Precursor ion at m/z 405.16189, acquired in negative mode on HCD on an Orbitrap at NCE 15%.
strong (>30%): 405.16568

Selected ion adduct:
[M+Cl]-
So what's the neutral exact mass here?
370.1926
Which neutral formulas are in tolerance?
C16H32F2N2OS2 (+0.2 ppm), C18H30N2O4S (-0.4 ppm), C18H27F5O2 (-1.7 ppm), C18H33ClF2OS (+4.4 ppm), C20H32Cl2N2 (-4.8 ppm); 32 CHNOPSFCl formulas within 5 ppm
What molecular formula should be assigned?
C18H30N2O4S
Hydrogen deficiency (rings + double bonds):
5
